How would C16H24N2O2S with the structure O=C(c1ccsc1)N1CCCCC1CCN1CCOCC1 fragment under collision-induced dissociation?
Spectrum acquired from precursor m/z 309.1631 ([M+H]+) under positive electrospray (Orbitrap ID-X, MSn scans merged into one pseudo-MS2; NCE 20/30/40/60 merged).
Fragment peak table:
110.9898 : 100%; 222.0947 : 81%; 309.1626 : 21%; 194.0634 : 13%; 82.9949 : 12%; 73.0105 : 2%
